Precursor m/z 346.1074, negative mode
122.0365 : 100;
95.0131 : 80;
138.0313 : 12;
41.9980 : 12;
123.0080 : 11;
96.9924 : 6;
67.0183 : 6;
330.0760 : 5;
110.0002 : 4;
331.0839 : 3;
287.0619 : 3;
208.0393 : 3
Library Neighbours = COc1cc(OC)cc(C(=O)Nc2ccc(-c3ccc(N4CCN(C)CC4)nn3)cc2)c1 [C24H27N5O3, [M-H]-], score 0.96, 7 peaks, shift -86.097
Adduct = [M-H]-
Candidate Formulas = C22H18FNS (+0.8 ppm), C21H17NO4 (-3.1 ppm), C15H22ClNO6 (+3.2 ppm), C11H21ClF3N5S (-3.3 ppm), C14H22NO7P (+3.7 ppm); 37 CHNOPSFCl formulas within 5 ppm
Formula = C21H17NO4
Groups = amide; methoxy; benzene ring; furan
Smiles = COc1cc(OC)cc(C(=O)Nc2ccc3c(c2)oc2ccccc23)c1
Name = N-dibenzofuran-3-yl-3,5-dimethoxybenzamide
Instrument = Orbitrap ID-X
Collision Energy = NCE 60%
